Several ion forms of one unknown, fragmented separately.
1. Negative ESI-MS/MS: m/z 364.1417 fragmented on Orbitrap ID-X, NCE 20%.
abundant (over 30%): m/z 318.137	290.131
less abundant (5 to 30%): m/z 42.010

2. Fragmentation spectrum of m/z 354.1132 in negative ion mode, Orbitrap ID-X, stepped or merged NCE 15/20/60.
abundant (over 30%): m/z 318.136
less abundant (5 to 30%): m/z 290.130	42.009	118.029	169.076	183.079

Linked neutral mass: 319.1435 from 364.1417 as [M+HCOO]-, 319.1438 from 354.1132 as [M+Cl]-
formula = C18H17N5O
fragments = from the [M+HCOO]- precursor, 318.137 C18H16N5O-
smiles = COc1ccc(-n2nnnc2-c2c[nH]c3c(C)c(C)ccc23)cc1
name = 3-[1-(4-methoxyphenyl)-1H-tetraazol-5-yl]-6,7-dimethyl-1H-indole
